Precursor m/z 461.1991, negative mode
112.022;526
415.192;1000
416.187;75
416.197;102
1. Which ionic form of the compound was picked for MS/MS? [M+HCOO]-
2. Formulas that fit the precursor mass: C17H27ClF2N8 (-1.5 ppm), C20H28N6O2S (+3.5 ppm), C17H32ClF3N4S (+5.0 ppm), C21H33FO5S (-5.7 ppm), C19H27F3N4O3 (-6.3 ppm); 116 CHNOPSFCl formulas within 10 ppm
3. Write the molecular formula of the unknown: C20H28N6O2S
4. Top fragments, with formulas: 415.192 C20H27N6O2S-; 112.022 C5H6NS-
5. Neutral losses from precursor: CH2O2 (formic acid from the adduct) to 415.192
6. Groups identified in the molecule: amide; tertiary amine; piperazine; pyrazole; thiazole
7. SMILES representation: CCc1ncc(C(=O)NCC2CCn3ncc(C(=O)N4CCN(C)CC4)c3C2)s1
8. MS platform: Bruker timsTOF Pro 2
9. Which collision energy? stepped 20/40/60 eV
10. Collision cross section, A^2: 209.5
